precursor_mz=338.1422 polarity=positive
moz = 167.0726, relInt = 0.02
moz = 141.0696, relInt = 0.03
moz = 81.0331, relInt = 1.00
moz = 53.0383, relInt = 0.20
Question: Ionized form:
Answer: [M+H]+
Question: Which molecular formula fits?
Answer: C17H23NO4S
Question: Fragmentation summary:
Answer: 141.0696 C11H9+; 81.0331 C5H5O+; 53.0383 C4H5+
Question: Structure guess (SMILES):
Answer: CCOc1ccc(C(C)(C)C)cc1S(=O)(=O)NCc1ccco1
Question: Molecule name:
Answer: 5-tert-butyl-2-ethoxy-N-(2-furylmethyl)benzenesulfonamide
Question: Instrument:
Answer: Orbitrap ID-X
Question: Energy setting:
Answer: NCE 60
